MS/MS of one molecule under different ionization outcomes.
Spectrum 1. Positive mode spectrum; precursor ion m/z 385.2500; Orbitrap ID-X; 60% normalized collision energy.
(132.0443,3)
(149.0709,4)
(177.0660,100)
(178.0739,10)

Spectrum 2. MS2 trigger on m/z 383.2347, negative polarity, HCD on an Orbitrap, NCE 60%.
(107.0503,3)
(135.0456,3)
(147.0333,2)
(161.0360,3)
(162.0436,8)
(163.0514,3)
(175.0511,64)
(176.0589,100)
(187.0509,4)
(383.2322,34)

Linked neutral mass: 384.2427 from 385.2500 as [M+H]+, 384.2420 from 383.2347 as [M-H]-
- Elemental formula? C23H32N2O3
- What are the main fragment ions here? from the [M-H]- precursor, 187.0509 C10H7N2O2-; 176.0589 C9H8N2O2-; 175.0511 C9H7N2O2-; 162.0436 C8H6N2O2-; 161.0360 C8H5N2O2-
- Which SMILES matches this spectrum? CC1CCC2C(C)(C)C(O)CCC2(C)C12Cc1c(O)cc3c(c1O2)C(N)=NC3
